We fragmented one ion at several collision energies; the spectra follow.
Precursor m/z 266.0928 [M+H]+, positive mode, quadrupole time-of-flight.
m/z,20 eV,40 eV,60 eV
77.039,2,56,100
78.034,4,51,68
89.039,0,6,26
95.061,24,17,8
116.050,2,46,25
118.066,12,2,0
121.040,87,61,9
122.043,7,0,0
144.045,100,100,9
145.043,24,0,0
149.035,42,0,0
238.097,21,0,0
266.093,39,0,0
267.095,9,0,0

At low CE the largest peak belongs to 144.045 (C9H6NO+); by high CE, 77.039 (C6H5+) is largest.
FRAGMENTS	238.097 C14H12N3O+, 144.045 C9H6NO+, 121.040 C6H5N2O+, 118.066 C8H8N+, 116.050 C8H6N+, 95.061 C5H7N2+, 78.034 C5H4N+, 77.039 C6H5+
FORMULA	C15H11N3O2
SMILES	O=C(Nc1ccccn1)c1cc(-c2ccccc2)no1
